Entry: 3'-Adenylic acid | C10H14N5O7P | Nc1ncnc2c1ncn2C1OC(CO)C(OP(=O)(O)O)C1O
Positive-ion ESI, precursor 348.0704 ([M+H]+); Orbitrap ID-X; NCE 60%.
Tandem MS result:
136.061 | 100 "C5H6N5+"
85.028 | 11 "C4H5O2+"
98.984 | 9 "H4O4P+"
69.033 | 4 "C4H5O+"
97.028 | 4 "C5H5O2+"
137.045 | 2
